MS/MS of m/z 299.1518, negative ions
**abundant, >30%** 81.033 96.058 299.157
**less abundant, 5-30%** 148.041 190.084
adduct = [M-H]-
candidate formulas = C16H20N4O2 (+1.5 ppm), C13H24ClF3N2 (+3.5 ppm), C11H20F4N4O (+5.8 ppm), C8H25ClN8S (-6.9 ppm), C11H26FN2O4P (-7.8 ppm); 26 CHNOPSFCl formulas within 10 ppm
formula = C16H20N4O2
fragments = 148.041 C8H6NO2-, 96.058 C4H6N3-
smiles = Cn1cnnc1CCNC(=O)c1ccc(OCC2CC2)cc1
instrument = Bruker timsTOF Pro 2
collision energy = 20 eV
ccs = 184.0
